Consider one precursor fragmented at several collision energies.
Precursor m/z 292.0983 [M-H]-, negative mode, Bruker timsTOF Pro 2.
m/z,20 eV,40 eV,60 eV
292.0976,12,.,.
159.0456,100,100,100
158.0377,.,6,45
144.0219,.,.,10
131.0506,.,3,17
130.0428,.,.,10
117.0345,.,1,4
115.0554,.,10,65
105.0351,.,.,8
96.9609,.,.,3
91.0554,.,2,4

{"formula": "C18H15NO3", "smiles": "Cc1ccc(NC(=O)c2cc(=O)c3ccc(C)cc3o2)cc1"}
